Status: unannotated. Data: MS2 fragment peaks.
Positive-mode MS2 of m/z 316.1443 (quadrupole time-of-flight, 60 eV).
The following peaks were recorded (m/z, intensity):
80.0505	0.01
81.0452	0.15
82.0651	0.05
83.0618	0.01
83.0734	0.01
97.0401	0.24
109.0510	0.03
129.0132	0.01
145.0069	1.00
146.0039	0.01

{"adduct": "[M+H]+", "fragments": "145.0069 C4H5N2O2S+; 97.0401 C4H5N2O+; 82.0651 C5H8N+; 81.0452 C4H5N2+", "formula": "C12H21N5O3S", "groups": "sulfonamide, urea, piperidine, pyrazole", "smiles": "CCNC(=O)NC1CCN(S(=O)(=O)c2cnn(C)c2)CC1"}
